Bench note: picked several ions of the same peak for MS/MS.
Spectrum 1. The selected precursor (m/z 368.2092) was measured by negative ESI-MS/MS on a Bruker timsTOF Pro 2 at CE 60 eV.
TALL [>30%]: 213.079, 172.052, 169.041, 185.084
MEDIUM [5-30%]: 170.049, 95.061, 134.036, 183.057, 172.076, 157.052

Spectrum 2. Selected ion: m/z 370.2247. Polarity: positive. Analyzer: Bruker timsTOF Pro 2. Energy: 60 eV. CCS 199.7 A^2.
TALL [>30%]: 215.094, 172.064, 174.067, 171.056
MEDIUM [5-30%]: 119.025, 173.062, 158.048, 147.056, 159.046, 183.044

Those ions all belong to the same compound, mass 369.2165 from 368.2092 as [M-H]-, 369.2174 from 370.2247 as [M+H]+.
FORMULA	C20H27N5O2
FRAGMENTS	from the [M-H]- precursor, 213.079 C11H9N4O-; 185.084 C10H9N4-; 183.057 C11H7N2O-; 134.036 C6H4N3O-; 95.061 C5H7N2-
SMILES	Cc1cc(C)n(-c2ccc(NC(=O)N3CCCC4(CCOCC4)C3)cn2)n1
